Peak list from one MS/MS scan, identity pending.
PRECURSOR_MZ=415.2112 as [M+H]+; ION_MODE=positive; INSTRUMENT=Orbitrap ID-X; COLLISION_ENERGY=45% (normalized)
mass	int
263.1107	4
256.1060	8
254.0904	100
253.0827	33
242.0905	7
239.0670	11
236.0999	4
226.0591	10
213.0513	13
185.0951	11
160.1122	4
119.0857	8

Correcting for [M+H]+, the parent compound comes out at 415.2112 - 1.0073 = 414.2039 Da.
The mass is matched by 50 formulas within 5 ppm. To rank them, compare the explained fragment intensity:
C18H23FN10O -0.3 ppm, 100%
C18H31FN6S2 +0.9 ppm, 100%
C23H25F3N4 +1.9 ppm, 100%
C17H27FN6O5 +3.0 ppm, 100%
Fragment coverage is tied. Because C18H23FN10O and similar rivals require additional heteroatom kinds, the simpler C23H25F3N4 is chosen (+1.9 ppm; RDBE 12).
Assigned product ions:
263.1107 C13H13F2N4+, loss of C10H13F
256.1060 C12H13F3N3+, loss of C11H13N
254.0904 C12H11F3N3+, loss of C11H15N
242.0905 C11H11F3N3+, loss of C12H15N
236.0999 C12H12F2N3+, loss of C11H14FN
226.0591 C10H7F3N3+, loss of C13H19N
185.0951 C11H11N3+, loss of C12H15F3N
160.1122 C11H14N+, loss of C12H12F3N3
119.0857 C9H11+, loss of C14H15F3N4
Substructures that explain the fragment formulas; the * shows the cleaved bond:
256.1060 *Cc1ccn2c(CC3CC3)nnc2c1C(F)(F)F
254.0904 *Cc1ccn2c(CC3CC3)nnc2c1C(F)(F)F
242.0905 *c1ccn2c(CC3CC3)nnc2c1C(F)(F)F
185.0951 *Cc1ccn2c(CC3CC3)nnc2c1*
Answer: C23H25F3N4, c1ccccc1C1CCN(Cc2ccn3c(CC4CC4)nnc3c2C(F)(F)F)CC1
